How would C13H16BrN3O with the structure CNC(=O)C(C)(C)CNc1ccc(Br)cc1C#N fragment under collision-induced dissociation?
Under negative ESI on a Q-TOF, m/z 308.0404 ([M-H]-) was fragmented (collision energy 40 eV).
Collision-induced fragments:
weak [≤ 5 %]: 98.0610 [C5H8NO-]
strong [> 30 %]: 78.9197 [Br-]	100.0769 [C5H10NO-]	194.9564 [C7H4BrN2-]
CCS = 163.2
